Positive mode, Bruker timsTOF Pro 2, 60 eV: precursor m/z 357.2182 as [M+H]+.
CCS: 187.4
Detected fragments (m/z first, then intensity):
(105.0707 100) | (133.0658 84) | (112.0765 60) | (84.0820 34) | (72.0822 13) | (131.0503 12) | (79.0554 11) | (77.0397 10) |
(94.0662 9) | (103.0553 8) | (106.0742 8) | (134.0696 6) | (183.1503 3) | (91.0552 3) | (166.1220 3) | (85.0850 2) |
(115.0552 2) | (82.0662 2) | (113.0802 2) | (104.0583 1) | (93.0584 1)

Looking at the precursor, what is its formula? C21H29N2O3+
Key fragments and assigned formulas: 133.0658 C9H9O+, 112.0765 C6H10NO+, 105.0707 C8H9+
Annotate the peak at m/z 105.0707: C8H9+
What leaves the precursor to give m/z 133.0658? C12H20N2O2
Peaks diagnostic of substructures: 91.0552 = benzyl/tropylium, 84.0820 = tetrahydropyridinium (piperidine type), 77.0397 = phenyl
Proposed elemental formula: C21H28N2O3
Calc. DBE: 9
Predicted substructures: amide, benzene ring, piperidine, pyrrolidine
Deduced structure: N1(C(=O)CC2CCOc3ccccc32)CCC(C(=O)N2CCCC2)CC1
Assigned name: 2-(3,4-dihydro-2H-1-benzopyran-4-yl)-1-[4-(pyrrolidine-1-carbonyl)piperidin-1-yl]ethan-1-one
